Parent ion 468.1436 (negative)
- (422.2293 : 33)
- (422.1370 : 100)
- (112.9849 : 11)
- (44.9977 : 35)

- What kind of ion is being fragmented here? [M+HCOO]-
- Which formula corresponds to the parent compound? C22H22ClN5O2
- Notes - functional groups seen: amide; methoxy; benzene ring; aryl chloride
- Structure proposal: CCNC(=O)CC1N=C(c2ccc(Cl)cc2)c2cc(OC)ccc2-n2c(C)nnc21
- Instrument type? Orbitrap ID-X
- CE: 15% (normalized)
